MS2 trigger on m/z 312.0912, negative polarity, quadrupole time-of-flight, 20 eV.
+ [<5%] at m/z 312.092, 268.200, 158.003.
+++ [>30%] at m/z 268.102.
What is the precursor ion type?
[M-H]-
Which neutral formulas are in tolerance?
C14H19NO5S (+0.3 ppm), C7H14ClF2N9O (+2.2 ppm), C15H15N5OS (-4.0 ppm), C12H13F6N3 (-9.2 ppm); 46 CHNOPSFCl formulas within 10 ppm
Predicted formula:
C14H19NO5S
Formula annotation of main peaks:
268.102 C13H18NO3S-
Please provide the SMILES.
Cc1oc(C)c(S(=O)(=O)N2CC3CCCC3C2)c1C(=O)O
